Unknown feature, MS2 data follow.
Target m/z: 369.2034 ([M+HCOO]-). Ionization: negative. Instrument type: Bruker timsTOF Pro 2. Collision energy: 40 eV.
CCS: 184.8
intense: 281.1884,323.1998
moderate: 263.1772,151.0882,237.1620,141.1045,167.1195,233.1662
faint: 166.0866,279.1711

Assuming [M+HCOO]-, subtracting the adduct gives 369.2034 - 44.9982 = 324.2052 Da for the neutral.
Taking C17H28N2O4 from the 23 candidates at 10 ppm (+0.9 ppm error, RDBE 5).
Taking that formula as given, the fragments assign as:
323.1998 C17H27N2O4-, loss of formic acid from the adduct (CH2O2)
281.1884 C15H25N2O3-, loss of C3H4O3
263.1772 C15H23N2O2-, loss of C3H6O4
237.1620 C13H21N2O2-, loss of C5H8O4
151.0882 C8H11N2O-, loss of C10H18O5
Substructures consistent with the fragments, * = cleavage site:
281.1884 *NC1(C(=O)NC2CC(O)C23CCOCC3)CCCCC1
263.1772 *NC1(C(=O)NC2CC(*)C23CCOCC3)CCCCC1
Identity: 1-acetamido-N-[(1R,3R)-3-hydroxy-7-oxaspiro[3.5]nonan-1-yl]cyclohexane-1-carboxamide, C17H28N2O4, structure CC(=O)NC1(C(=O)NC2CC(O)C23CCOCC3)CCCCC1.
